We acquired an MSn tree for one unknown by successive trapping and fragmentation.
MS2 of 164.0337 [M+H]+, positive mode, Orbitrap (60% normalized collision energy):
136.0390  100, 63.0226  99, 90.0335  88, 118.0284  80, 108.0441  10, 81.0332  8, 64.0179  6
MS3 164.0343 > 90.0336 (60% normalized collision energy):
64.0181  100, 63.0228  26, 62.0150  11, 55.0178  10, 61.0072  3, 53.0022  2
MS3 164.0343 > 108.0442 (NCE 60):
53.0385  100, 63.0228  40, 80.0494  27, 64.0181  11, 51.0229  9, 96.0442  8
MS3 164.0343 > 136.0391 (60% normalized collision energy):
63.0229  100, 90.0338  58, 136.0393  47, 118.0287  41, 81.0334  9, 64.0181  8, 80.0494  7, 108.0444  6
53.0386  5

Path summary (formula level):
C8H6NO3+ -(C2H2O3)-> C6H4N+
C8H6NO3+ -(C2O2)-> C6H6NO+
C8H6NO3+ -(CO)-> C7H6NO2+
{"formula": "C8H5NO3", "smiles": "O=C(O)c1nccc2occc12"}
